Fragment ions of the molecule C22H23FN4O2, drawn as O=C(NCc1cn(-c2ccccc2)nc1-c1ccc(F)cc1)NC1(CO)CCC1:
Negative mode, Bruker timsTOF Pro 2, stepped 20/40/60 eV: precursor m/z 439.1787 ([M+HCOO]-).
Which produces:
- [116.050,2]
- [126.056,10] C6H8NO2-
- [237.083,6] C15H10FN2-
- [266.109,5] C16H13FN3-
- [292.089,10] C17H11FN3O-
- [393.174,100] C22H22FN4O2-
- [439.178,9]
